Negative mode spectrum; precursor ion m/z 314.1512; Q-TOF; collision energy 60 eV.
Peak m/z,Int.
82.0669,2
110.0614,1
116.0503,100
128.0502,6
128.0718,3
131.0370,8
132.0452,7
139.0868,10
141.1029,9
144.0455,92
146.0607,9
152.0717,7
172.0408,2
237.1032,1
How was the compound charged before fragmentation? [M-H]-. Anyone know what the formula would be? C17H21N3O3. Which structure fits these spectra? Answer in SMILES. CNC(=O)C1CCCCN1C(=O)CC1C(=O)Nc2ccccc21. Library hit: N-methyl-1-[2-(2-oxo-2,3-dihydro-1H-indol-3-yl)acetyl]piperidine-2-carboxamide.
